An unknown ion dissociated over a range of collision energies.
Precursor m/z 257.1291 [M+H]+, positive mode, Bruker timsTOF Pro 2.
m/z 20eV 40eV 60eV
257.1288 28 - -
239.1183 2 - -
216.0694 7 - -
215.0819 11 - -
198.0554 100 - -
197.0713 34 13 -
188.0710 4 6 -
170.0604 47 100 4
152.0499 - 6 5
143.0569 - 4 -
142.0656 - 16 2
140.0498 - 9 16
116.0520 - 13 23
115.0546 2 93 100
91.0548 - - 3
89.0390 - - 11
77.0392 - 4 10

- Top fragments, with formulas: 215.0819 C12H11N2O2+; 198.0554 C12H8NO2+; 197.0713 C12H9N2O+; 170.0604 C11H8NO+; 142.0656 C10H8N+; 140.0498 C10H6N+; 77.0392 C6H5+
- Based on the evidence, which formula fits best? C15H16N2O2
- Structure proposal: CC(C)NC(=O)c1ccc(Oc2ccccc2)cn1
- What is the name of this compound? 5-phenoxy-N-(propan-2-yl)pyridine-2-carboxamide
